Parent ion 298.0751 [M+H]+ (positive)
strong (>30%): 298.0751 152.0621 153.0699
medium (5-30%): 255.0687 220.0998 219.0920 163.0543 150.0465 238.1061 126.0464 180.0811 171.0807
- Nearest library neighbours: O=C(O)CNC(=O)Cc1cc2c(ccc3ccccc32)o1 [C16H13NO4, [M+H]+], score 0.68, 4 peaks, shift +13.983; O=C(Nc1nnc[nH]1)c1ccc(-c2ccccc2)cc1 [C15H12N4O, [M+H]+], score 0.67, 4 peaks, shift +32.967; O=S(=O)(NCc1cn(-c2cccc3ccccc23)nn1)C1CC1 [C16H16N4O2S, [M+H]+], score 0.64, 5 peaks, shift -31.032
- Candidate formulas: C13H13ClFN3O2 (-0.7 ppm), C16H12ClN3O (+3.1 ppm), C8H16ClF4N3S (-3.8 ppm); 21 CHNOPSFCl formulas within 5 ppm
- Deduce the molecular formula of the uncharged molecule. C16H12ClN3O
- What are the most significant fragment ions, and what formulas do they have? 255.0687 C15H12ClN2+, 153.0699 C12H9+, 152.0621 C12H8+
- Suggested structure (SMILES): Nc1nc(=O)n(-c2cccc(-c3ccccc3)c2)cc1Cl
- Instrument: Orbitrap ID-X, MSn scans merged into one pseudo-MS2
- Which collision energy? stepped or merged NCE 20/40/60
